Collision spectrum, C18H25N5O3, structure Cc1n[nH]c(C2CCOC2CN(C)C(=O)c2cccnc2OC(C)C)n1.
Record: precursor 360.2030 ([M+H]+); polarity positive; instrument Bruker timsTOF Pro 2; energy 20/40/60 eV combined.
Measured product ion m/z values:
m/z=94.029; int=0.08
m/z=122.024; int=0.43
m/z=124.087; int=0.10
m/z=136.088; int=0.09
m/z=166.098; int=0.67
m/z=197.141; int=0.14
m/z=318.158; int=1.00
m/z=360.205; int=0.13
CCS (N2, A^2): 184.3
